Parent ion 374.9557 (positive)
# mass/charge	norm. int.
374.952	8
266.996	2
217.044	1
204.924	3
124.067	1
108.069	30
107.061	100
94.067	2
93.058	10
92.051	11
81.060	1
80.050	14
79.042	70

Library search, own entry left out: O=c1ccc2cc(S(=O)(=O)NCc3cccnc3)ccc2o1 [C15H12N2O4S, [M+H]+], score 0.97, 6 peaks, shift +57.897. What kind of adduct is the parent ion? [M+H]+. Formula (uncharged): C13H12BrClN2O2S. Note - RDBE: 8. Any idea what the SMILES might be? Cc1cc(Br)c(S(=O)(=O)NCc2cccnc2)cc1Cl. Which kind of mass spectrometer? Bruker timsTOF Pro 2. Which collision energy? 40 eV. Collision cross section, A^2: 178.5.
